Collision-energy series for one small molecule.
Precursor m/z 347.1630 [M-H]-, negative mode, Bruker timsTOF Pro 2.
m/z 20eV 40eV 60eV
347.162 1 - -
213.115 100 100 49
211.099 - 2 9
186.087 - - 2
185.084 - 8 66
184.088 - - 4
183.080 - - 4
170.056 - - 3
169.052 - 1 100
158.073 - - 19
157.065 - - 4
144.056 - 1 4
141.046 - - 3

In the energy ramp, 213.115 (C12H13N4-) starts as the base peak and 169.052 (C9H5N4-) ends as it.
formula	C19H20N6O
smiles	Cc1cc(NC(=O)N2CCCC2c2nc(-c3ccccc3)n[nH]2)ccn1
name	N-(2-methylpyridin-4-yl)-2-(3-phenyl-1H-1,2,4-triazol-5-yl)pyrrolidine-1-carboxamide
